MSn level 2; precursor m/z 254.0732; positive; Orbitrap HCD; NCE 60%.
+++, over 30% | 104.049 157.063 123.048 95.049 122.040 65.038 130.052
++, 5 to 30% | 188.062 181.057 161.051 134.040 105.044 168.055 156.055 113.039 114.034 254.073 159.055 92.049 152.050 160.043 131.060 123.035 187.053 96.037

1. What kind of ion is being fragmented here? [M+H]+
2. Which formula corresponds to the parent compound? C11H9F2N3O2
3. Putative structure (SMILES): O=C(O)c1cc2nc(C3CC3)cc(C(F)F)n2n1
